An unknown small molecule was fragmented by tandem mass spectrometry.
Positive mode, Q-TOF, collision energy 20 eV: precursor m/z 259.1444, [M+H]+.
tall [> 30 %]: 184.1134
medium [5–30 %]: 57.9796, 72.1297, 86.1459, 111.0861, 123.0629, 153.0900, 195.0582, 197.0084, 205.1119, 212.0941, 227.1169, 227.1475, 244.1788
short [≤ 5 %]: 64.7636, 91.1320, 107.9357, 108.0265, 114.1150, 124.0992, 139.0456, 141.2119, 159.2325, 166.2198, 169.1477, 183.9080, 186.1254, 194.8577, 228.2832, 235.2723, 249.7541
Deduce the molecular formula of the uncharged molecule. C15H18N2O2. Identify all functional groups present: amide; methoxy; benzene ring. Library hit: N-[3-(methoxymethyl)phenyl]-1,5-dimethyl-1H-pyrrole-2-carboxamide. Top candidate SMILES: COCc1cccc(NC(=O)c2ccc(C)n2C)c1.
